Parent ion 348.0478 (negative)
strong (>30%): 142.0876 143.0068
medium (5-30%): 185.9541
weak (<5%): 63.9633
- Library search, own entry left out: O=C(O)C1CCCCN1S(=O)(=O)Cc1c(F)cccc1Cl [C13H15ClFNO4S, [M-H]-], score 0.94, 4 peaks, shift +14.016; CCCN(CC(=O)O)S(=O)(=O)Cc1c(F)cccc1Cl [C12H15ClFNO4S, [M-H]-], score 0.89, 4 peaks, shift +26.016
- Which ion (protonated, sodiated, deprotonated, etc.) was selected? [M-H]-
- Which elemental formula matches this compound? C14H17ClFNO4S
- Write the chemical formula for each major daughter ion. 185.9541 C7H3ClO2S-; 143.0068 C7H5ClF-; 142.0876 C7H12NO2-
- Anyone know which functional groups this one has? carboxylic acid; sulfonamide; benzene ring; piperidine; aryl fluoride; aryl chloride
- Best-matching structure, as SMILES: CC1CN(S(=O)(=O)Cc2c(F)cccc2Cl)CCC1C(=O)O
- Library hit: 1-[(2-chloro-6-fluorophenyl)methanesulfonyl]-3-methylpiperidine-4-carboxylic acid
- Which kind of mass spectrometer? Bruker timsTOF Pro 2
- Collision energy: 40 eV
- Collision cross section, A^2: 174.6
